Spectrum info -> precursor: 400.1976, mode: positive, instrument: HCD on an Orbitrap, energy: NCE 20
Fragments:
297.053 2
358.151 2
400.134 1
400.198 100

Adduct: [M+H]+
Formula: C20H25N5O4
Smiles: CCC1C(=O)N(C)c2cnc(Nc3ccc(C(=O)O)cc3OC)nc2N1C(C)C
